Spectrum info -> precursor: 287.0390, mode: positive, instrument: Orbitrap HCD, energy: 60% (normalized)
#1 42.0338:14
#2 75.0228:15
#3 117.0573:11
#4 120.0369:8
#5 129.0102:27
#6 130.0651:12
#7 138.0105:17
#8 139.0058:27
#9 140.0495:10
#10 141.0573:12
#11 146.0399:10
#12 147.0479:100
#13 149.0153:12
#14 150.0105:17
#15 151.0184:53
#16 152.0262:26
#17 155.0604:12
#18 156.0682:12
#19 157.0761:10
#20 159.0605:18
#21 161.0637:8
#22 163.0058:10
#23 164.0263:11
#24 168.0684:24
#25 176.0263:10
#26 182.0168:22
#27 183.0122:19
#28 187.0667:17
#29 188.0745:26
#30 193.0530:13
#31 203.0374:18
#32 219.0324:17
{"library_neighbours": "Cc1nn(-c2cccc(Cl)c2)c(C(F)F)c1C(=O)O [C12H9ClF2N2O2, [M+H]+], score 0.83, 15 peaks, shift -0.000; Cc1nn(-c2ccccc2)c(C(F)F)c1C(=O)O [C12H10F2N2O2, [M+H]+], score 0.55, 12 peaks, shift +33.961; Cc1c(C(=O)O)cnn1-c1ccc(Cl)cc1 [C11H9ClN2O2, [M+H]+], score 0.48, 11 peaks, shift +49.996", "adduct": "[M+H]+", "neutral_mass": "286.0321", "formula": "C12H9ClF2N2O2", "fragments": "203.0374 C11H8ClN2+; 188.0745 C11H9FN2+; 187.0667 C11H8FN2+", "rdbe": "8", "groups": "carboxylic acid, benzene ring, pyrazole, aryl chloride", "smiles": "Cc1nn(-c2ccccc2Cl)c(C(F)F)c1C(=O)O"}
